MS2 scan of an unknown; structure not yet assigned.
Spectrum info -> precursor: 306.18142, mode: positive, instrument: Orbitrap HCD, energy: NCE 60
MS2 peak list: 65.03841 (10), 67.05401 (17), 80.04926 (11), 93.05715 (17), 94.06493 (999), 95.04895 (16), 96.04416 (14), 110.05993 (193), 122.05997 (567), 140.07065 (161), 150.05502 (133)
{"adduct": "[M+H]+", "formula": "C16H23N3O3", "smiles": "Cc1ccn(CC(=O)N2CCNC(=O)C2CC(C)C)c(=O)c1"}
